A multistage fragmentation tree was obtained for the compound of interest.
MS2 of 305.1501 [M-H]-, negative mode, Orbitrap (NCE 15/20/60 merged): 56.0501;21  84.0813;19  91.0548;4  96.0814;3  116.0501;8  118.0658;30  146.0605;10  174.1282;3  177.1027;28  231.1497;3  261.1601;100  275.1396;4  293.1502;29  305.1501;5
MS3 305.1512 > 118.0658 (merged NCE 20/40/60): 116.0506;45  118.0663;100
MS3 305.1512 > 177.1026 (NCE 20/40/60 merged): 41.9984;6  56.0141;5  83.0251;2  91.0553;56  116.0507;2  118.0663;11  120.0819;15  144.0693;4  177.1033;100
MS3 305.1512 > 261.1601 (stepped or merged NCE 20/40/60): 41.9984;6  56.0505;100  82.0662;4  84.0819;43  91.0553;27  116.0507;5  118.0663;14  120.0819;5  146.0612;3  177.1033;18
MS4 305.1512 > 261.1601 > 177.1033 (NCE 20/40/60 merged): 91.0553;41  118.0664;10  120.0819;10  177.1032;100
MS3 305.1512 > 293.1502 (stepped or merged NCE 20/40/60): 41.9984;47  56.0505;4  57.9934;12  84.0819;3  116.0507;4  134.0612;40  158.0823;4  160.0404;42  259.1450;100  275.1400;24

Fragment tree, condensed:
C16H21N2O4- -(C8H13NO4)-> C8H8N-
C16H21N2O4- -(C6H8O3)-> C10H13N2O-
C16H21N2O4- -(CO2)-> C15H21N2O2- -(C5H8O)-> C10H13N2O-
C16H21N2O4- -(C)-> C15H21N2O4-
1. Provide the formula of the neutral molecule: C16H22N2O4
2. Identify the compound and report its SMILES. Cc1cccc(C(NC(=O)N(C)C2CCOCC2)C(=O)O)c1
